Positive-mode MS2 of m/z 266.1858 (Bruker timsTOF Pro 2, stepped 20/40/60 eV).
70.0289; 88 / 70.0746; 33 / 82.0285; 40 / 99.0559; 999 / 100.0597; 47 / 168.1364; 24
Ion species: [M+H]+
Anyone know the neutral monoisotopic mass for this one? 265.1790
Candidate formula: C14H23N3O2
Major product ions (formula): 99.0559 C4H7N2O+; 82.0285 C4H4NO+; 70.0289 C3H4NO+
Seeing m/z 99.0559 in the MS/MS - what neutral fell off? C10H17NO
Which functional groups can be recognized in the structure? urea
Structure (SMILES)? CC1CCCC(CCNC(=O)NCc2ccon2)C1
